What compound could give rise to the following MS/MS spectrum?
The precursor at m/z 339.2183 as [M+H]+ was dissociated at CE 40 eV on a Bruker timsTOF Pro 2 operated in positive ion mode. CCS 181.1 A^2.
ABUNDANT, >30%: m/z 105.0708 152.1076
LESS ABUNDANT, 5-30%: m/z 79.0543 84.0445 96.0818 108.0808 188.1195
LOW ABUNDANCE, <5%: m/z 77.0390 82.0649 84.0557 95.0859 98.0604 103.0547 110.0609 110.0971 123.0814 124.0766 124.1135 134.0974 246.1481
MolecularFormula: C20H26N4O. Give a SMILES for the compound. O=C(Nc1ccnn1CCc1ccccc1)C1CC1C1CCNCC1.
